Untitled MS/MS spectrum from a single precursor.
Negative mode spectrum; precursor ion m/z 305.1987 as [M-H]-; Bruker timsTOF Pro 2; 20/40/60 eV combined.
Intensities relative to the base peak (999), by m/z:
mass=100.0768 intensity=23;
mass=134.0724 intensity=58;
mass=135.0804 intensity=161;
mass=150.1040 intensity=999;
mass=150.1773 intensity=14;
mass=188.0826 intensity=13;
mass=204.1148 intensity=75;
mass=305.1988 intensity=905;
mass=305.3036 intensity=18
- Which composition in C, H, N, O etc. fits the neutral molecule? C16H26N4O2
- Identify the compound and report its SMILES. CC(C)(C)c1ncc(NC(=O)CCNC(=O)C(C)(C)C)cn1
- Putative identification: N-{2-[(2-tert-butylpyrimidin-5-yl)carbamoyl]ethyl}-2,2-dimethylpropanamide
